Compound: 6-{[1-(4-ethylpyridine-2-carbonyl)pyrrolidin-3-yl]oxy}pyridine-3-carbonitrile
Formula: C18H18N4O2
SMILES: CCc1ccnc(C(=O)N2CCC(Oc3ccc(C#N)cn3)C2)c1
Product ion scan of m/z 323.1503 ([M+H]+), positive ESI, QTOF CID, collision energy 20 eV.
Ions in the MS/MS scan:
Peak	Mass	Intensity
1	203.1185	100
2	323.1511	51
3	134.0606	27
4	106.0658	19
5	173.0717	7
6	185.1079	3
7	152.0713	3
